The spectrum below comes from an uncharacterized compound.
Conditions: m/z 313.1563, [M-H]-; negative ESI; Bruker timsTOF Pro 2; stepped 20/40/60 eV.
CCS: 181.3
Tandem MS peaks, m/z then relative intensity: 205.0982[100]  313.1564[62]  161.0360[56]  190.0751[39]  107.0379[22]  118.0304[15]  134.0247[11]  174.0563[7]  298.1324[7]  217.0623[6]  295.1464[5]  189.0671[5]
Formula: C18H22N2O3
Smiles: COc1ccc(NC(=O)CC2C=CCC2)c(C(=O)NC2CC2)c1
